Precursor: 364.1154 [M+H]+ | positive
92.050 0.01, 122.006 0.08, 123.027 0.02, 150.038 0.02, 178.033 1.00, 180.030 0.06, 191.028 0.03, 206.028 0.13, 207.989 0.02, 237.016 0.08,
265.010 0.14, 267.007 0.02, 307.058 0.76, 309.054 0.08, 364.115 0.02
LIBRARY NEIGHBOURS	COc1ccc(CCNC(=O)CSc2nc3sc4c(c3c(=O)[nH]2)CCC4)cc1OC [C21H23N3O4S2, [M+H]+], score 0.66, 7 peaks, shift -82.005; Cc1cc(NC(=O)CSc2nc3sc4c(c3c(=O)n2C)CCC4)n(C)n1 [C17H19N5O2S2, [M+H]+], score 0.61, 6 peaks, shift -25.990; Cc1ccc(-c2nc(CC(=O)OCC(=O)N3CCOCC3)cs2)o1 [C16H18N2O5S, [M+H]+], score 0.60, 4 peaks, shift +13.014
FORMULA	C17H21N3O2S2
PRECURSOR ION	C17H22N3O2S2+
FRAGMENTS	307.058 C14H15N2O2S2+; 265.010 C11H9N2O2S2+; 237.016 C10H9N2OS2+; 191.028 C9H7N2OS+
SMILES	C=CCNC(=O)CSc1nc2sc3c(c2c(=O)n1CCC)CCC3
INSTRUMENT	Bruker timsTOF Pro 2
COLLISION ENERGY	20/40/60 eV combined
CCS	187.6
